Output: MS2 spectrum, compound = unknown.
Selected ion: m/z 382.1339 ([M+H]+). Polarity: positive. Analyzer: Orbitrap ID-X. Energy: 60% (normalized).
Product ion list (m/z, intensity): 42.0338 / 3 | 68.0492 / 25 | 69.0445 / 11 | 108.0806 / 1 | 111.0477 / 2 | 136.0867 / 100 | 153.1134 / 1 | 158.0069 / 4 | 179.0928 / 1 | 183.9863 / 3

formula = C16H20FN5O3S
smiles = CCS(=O)(=O)c1cc(F)ccc1NC(=O)NC1CCCn2nc(C)nc21
